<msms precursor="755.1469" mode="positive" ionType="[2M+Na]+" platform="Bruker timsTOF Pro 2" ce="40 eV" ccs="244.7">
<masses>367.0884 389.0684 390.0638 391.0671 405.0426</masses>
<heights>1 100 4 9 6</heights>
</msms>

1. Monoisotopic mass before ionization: 366.0787
2. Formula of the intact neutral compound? C18H14N4O3S
